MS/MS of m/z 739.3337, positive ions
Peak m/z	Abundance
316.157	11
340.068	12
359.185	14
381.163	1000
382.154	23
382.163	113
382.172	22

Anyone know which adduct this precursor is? [2M+Na]+
Mass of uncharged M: 358.1729
Give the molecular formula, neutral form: C15H21F3N6O
Looking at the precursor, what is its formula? C30H42F6N12NaO2+
Instrument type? Bruker timsTOF Pro 2
Energy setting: 20/40/60 eV combined
Collision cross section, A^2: 255.9
